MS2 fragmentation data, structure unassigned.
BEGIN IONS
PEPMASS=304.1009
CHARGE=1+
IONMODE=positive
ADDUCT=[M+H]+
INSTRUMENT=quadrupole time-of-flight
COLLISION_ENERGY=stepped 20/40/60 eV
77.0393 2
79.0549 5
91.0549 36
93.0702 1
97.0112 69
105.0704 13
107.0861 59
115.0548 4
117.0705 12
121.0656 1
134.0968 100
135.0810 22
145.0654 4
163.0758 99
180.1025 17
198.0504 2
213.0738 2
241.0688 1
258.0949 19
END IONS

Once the [M+H]+ adduct is accounted for, M = 304.1009 - 1.0073 = 303.0936 Da.
Formula: C16H17NO3S, +2.3 ppm, RDBE 9 (one of 45 candidates at 10 ppm).
Top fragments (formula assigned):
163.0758 C10H11O2+, loss of C6H7NOS
134.0968 C9H12N+, loss of C7H6O3S
107.0861 C8H11+, loss of C8H7NO3S
97.0112 C5H5S+, loss of C11H13NO3
91.0549 C7H7+, loss of C9H11NO3S; benzyl/tropylium
Candidate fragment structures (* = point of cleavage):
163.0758 *C(C(=O)O)c1cc(C)cc(C)c1
134.0968 *NC(*)c1cc(C)cc(C)c1
107.0861 *c1cc(C)cc(C)c1
97.0112 *Cc1ccsc1
Formula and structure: C16H17NO3S; Cc1cc(C)cc(C(NC(=O)Cc2ccsc2)C(=O)O)c1
